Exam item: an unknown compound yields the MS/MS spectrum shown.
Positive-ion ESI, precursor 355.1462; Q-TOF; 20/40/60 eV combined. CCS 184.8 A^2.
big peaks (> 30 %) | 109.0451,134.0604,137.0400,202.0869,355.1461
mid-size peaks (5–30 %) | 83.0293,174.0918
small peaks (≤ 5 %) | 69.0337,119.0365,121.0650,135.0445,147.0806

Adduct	[M+H]+
Neutral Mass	354.1380
Precursor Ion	C20H20FN2O3+
Fragments	137.0400 C8H6FO+; 134.0604 C8H8NO+; 109.0451 C7H6F+
Formula	C20H19FN2O3
Groups	amide, methoxy, benzene ring, aryl fluoride
Name	3-fluoro-N-{2-[2-(4-methoxyphenyl)-1,3-oxazol-4-yl]ethyl}-2-methylbenzamide
Smiles	o1cc(CCNC(=O)c2cccc(F)c2C)nc1-c1ccc(OC)cc1
